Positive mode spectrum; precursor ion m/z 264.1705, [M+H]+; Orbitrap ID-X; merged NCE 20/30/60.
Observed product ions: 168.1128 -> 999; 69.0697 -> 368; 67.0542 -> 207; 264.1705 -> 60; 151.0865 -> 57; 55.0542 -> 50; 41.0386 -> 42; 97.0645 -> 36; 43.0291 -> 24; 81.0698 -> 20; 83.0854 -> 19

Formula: C14H21N3O2
Structure, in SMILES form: O=C(Nc1nnc(CC2CCCC2)o1)C1CCCC1
